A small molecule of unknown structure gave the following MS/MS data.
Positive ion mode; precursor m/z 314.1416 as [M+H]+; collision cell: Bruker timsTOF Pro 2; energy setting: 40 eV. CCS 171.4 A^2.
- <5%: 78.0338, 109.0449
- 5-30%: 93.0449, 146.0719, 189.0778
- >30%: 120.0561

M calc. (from [M+H]+): 314.1416 - 1.0073 = 313.1343 Da
Accurate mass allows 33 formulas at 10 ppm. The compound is C16H16FN5O (+1.4 ppm, 11 rings plus double bonds).
Reading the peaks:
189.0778 C9H9N4O+, loss of C7H8FN
120.0561 C6H6N3+, loss of C10H11FN2O
109.0449 C7H6F+, loss of C9H11N5O; fluorobenzyl
Answer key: 1-[(4-fluorophenyl)methyl]-3-(1-{[1,2,4]triazolo[4,3-a]pyridin-3-yl}ethyl)urea (C16H16FN5O); SMILES CC(NC(=O)NCc1ccc(F)cc1)c1nnc2ccccn12
